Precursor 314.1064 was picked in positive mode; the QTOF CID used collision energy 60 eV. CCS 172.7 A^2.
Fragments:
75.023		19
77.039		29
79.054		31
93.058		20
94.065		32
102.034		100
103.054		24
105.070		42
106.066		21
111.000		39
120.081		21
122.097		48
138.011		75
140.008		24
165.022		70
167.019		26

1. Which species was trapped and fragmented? [M+H]+
2. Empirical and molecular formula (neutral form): C17H16ClN3O
3. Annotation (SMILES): CCc1ccccc1NC(=O)CNc1cccc(Cl)c1C#N
